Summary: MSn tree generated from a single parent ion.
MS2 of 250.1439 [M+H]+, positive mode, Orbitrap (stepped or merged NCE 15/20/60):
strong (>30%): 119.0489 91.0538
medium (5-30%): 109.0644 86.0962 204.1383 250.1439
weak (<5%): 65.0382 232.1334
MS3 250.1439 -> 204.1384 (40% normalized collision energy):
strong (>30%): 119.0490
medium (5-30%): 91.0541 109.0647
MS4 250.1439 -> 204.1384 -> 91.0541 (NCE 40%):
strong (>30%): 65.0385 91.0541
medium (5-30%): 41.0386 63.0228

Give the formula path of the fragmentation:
C14H20NO3+ -(CH2O2)-> C13H18NO+ -(C6H11NO)-> C7H7+
1. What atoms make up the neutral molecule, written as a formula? C14H19NO3
2. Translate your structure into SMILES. Cc1cccc(C(=O)NC(CC(C)C)C(=O)O)c1
